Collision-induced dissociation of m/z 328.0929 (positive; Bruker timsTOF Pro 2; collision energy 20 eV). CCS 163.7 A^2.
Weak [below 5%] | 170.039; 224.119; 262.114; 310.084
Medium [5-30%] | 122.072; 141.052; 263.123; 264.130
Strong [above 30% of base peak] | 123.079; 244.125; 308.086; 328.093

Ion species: [M+H]+
Formula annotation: C14H15F2N3O2S
Which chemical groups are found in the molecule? benzene ring
Deduced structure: O=S(=O)(Cc1ccc(C(F)F)cc1)Cc1nc(C2CC2)n[nH]1
